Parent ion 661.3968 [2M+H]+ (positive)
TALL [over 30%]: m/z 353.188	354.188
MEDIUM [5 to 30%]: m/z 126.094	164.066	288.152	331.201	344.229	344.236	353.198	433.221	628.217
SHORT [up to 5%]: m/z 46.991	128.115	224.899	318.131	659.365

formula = C19H26N2O3
fragments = 331.201 C19H27N2O3+
smiles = CCOC1CC(NC(=O)NC2Cc3ccccc3C2)C12CCCO2
instrument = Bruker timsTOF Pro 2
collision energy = 40 eV
ccs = 261.2
